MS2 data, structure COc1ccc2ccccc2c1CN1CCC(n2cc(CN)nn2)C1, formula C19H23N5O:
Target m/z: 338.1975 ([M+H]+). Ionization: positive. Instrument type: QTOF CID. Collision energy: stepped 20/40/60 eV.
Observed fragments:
tall (30-100%): 141.071 [C11H9+] 171.081 [C12H11O+]
medium (5-30%): 115.055 [C9H7+]
short (0-5%): 128.063 [C10H8+] 143.086 [C11H11+] 338.198 [C19H24N5O+]
Ion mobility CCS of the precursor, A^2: 181.7
